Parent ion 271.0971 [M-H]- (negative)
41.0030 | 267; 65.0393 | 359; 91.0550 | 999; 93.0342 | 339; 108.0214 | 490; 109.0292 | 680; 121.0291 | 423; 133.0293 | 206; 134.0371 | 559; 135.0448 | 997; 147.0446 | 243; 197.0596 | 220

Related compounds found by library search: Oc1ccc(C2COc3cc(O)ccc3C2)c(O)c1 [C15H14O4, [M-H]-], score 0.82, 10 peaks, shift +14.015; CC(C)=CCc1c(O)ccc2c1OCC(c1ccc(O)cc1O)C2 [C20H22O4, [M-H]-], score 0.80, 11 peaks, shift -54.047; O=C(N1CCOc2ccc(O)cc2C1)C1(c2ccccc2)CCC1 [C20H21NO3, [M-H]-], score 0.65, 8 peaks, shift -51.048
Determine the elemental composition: C16H16O4
Write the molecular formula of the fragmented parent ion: C16H15O4-
Metabolite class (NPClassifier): Shikimates and Phenylpropanoids; Isoflavonoids; Isoflavanones
Best-matching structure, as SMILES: C1(c2ccc(OC)cc2O)COc2cc(O)ccc2C1
Library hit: (-)-Vestitol
Family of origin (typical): Fabaceae
Instrument: Orbitrap ID-X
CE: NCE 60%
